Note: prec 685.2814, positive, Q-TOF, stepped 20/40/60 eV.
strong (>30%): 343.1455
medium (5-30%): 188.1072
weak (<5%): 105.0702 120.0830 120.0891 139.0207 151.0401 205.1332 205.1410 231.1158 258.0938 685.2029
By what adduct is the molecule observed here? [2M+H]+. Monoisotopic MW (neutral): 342.1380. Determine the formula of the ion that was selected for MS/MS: C38H39F2N4O6+. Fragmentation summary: 343.1455 C19H20FN2O3+, 205.1332 C12H17N2O+, 188.1072 C12H14NO+. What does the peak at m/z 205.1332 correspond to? C12H17N2O+. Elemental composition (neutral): C19H19FN2O3. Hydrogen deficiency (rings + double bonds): 11. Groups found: amide, lactam, phenol, benzene ring, aryl fluoride. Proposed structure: O=C(NCc1ccccc1CN1CCCC1=O)c1c(O)cccc1F. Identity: 2-fluoro-6-hydroxy-N-({2-[(2-oxopyrrolidin-1-yl)methyl]phenyl}methyl)benzamide.
